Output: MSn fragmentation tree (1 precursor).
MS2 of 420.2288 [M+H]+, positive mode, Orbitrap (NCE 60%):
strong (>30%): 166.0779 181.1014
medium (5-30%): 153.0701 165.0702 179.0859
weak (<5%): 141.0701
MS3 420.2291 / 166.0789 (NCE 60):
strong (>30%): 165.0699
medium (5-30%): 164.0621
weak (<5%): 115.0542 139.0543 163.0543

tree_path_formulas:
C25H30N3O3+, minus C12H20N3O3 gives C13H10+
1. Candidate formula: C25H29N3O3
2. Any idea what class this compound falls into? Biphenyls and derivatives
3. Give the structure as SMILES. COc1nc(OCc2cccc(-c3ccccc3)c2C)ccc1CNCCNC(C)=O
